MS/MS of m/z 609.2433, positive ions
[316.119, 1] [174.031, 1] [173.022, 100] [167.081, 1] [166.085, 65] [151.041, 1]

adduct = [2M+Na]+
formula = C15H19NO5
smiles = COc1ccc(C(=O)N(CC(C)C(=O)O)C2CC2)c(O)c1
instrument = Bruker timsTOF Pro 2
collision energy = 60 eV
ccs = 226.9
